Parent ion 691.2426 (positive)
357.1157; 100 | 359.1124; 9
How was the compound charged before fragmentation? [2M+Na]+
Molecular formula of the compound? C16H19FN4OS
Total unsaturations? 9
Instrument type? Bruker timsTOF Pro 2
Energy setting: 20 eV
Collision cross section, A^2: 248.2
